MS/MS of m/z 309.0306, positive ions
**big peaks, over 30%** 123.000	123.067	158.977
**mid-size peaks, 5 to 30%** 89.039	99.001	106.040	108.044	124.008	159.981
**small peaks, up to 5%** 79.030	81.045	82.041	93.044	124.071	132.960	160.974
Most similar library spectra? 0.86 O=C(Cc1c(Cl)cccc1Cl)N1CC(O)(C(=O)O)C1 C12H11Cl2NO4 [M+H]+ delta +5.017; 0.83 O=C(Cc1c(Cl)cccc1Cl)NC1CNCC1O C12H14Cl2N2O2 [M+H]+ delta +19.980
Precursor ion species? [M+H]+
Uncharged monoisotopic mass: 308.0232
Possible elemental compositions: C13H10Cl2N4O (+0.5 ppm), C9H2F6N6 (-3.9 ppm), C11H14ClFN2OS2 (+4.3 ppm), C13H15Cl2FOS (+9.3 ppm), C9H8N8OS2 (-9.5 ppm); 87 CHNOPSFCl formulas within 10 ppm
Formula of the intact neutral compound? C13H10Cl2N4O
Assign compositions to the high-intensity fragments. 158.977 C7H5Cl2+; 124.008 C7H5Cl+; 123.067 C5H7N4+; 123.000 C7H4Cl+; 106.040 C5H4N3+; 89.039 C7H5+; 81.045 C4H5N2+; 79.030 C4H3N2+
State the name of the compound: N-(4-cyano-1-methyl-1H-pyrazol-3-yl)-2-(2,3-dichlorophenyl)acetamide
Structure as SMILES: Cn1cc(C#N)c(NC(=O)Cc2cccc(Cl)c2Cl)n1
Instrument: Bruker timsTOF Pro 2
Which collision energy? 60 eV
Collision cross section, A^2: 165.5
